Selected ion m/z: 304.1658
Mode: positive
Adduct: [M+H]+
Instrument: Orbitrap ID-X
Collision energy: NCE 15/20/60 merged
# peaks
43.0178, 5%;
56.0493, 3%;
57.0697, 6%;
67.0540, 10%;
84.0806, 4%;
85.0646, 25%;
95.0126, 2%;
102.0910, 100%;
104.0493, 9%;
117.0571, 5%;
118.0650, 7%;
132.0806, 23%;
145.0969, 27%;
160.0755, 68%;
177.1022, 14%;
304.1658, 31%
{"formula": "C16H21N3O3", "smiles": "O=C(NCC1CCCO1)NC1CC(=O)N(c2ccccc2)C1"}
